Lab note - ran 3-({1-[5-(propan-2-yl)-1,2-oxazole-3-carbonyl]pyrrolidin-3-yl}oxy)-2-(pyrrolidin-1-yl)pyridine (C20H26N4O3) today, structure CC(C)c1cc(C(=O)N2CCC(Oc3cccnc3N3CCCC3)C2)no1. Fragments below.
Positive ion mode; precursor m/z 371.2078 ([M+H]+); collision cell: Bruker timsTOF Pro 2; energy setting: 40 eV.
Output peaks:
strong (>30%): 165.103 [C9H13N2O+]
medium (5-30%): 371.209 [C20H27N4O3+] 260.140 [C14H18N3O2+] 207.114 [C11H15N2O2+] 163.087 [C9H11N2O+] 138.056 [C7H8NO2+] 123.056 [C6H7N2O+]
weak (<5%): 218.093 [C11H12N3O2+] 96.045 [C5H6NO+]
